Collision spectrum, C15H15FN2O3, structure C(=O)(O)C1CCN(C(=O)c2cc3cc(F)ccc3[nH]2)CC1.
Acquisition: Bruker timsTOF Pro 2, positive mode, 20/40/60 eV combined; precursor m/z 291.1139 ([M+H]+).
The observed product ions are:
# abundant [> 30 %]
162.0356 [C9H5FNO+]	130.0867 [C6H12NO2+]	107.0295	112.0761 [C6H10NO+]	134.0403 [C8H5FN+]
# less abundant [5–30 %]
156.0661 [C7H10NO3+]	84.0807 [C5H10N+]	291.1150 [C15H16FN2O3+]	128.0714 [C6H10NO2+]	110.0600 [C6H8NO+]	67.0545 [C5H7+]
# low abundance [≤ 5 %]
94.0646 [C6H8N+]
CCS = 166.7
